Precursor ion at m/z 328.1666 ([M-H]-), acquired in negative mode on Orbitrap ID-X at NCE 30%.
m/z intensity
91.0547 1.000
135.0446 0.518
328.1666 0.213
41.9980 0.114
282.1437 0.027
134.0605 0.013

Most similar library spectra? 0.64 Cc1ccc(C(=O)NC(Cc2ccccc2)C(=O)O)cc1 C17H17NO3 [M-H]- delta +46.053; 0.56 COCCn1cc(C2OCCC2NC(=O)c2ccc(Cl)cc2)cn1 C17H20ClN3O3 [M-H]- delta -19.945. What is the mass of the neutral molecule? 329.1739. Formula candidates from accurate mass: C18H23N3O3 (-0.2 ppm), C9H25FN7O3P (-0.5 ppm), C14H27F3NO2P (+2.2 ppm), C13H26F3N3OS (-3.0 ppm); 16 CHNOPSFCl formulas within 5 ppm. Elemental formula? C18H23N3O3. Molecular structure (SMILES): CCC(NC(=O)Cc1cccc(C(=O)O)c1)c1c(C)nn(C)c1C.
